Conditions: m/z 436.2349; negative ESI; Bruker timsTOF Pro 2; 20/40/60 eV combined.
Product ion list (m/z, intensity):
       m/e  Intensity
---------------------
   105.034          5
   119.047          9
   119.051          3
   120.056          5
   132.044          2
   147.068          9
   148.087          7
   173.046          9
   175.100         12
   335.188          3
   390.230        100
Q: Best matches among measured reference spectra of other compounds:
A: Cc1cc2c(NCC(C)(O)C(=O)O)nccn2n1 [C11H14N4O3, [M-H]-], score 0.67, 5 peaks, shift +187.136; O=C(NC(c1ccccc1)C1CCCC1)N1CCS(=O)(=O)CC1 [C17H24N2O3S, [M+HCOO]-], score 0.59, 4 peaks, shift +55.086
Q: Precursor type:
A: [M+HCOO]-
Q: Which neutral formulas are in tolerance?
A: C23H29N5O (-1.3 ppm), C20H38FNOS2 (-3.0 ppm), C13H32F3N7OS (+6.6 ppm); 34 CHNOPSFCl formulas within 10 ppm
Q: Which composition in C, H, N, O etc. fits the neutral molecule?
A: C23H29N5O
Q: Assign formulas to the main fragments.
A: 390.230 C23H28N5O-, 175.100 C9H11N4-, 173.046 C8H5N4O-, 147.068 C7H7N4-, 105.034 C7H5O-
Q: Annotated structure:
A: C(C)n1cc(-c2nn(C)cc2C(=O)NCC2(Cc3ccccc3)CCCC2)cn1
Q: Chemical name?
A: N-[(1-benzylcyclopentyl)methyl]-1'-ethyl-1-methyl-1H,1'H-[3,4'-bipyrazole]-4-carboxamide
